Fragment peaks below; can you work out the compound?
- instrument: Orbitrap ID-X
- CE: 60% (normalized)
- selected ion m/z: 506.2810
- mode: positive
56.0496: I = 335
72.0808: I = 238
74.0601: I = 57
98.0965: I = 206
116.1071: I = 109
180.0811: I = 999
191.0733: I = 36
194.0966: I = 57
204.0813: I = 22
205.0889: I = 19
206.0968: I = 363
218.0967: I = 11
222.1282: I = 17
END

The [M+H]+ assignment implies a neutral mass of 506.2810 - 1.0073 = 505.2737 Da.
At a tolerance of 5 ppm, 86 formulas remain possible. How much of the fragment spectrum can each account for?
C30H36FN3O3 -0.7 ppm, 100%
C33H35N3O2 +1.6 ppm, 100%
C31H40NO3P -1.7 ppm, 100%
Tie-break: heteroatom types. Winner C33H35N3O2 (+1.6 ppm, RDBE 18); runner-up C30H36FN3O3 needs more element kinds.
Fragment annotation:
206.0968 C15H12N+, loss of C18H24N2O2
180.0811 C13H10N+, loss of C20H26N2O2
98.0965 C6H12N+, loss of C27H24N2O2
72.0808 C4H10N+, loss of C29H26N2O2
56.0496 C3H6N+, loss of C30H30N2O2
Solution: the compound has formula C33H35N3O2 and SMILES CC(C)NCC(O)COC(Cn1c2ccccc2c2ccccc21)Cn1c2ccccc2c2ccccc21.
